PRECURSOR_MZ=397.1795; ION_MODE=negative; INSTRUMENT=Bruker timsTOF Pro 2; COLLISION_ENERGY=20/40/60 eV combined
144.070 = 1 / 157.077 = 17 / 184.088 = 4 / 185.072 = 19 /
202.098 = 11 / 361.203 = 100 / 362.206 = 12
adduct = [M+Cl]-
neutral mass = 362.2107
candidate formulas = C22H26N4O (-1.6 ppm), C19H35FOS2 (-3.4 ppm), C15H31N4O4P (+5.0 ppm), C9H28ClFN10O2 (+8.8 ppm), C18H32ClFN2O2 (-9.8 ppm); 38 CHNOPSFCl formulas within 10 ppm
formula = C22H26N4O
precursor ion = C22H26ClN4O-
groups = amide; aniline nitrogen; benzene ring; imidazole
smiles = Cc1cccc2[nH]c(CCC(=O)NCC3CCN(C)c4ccccc43)nc12
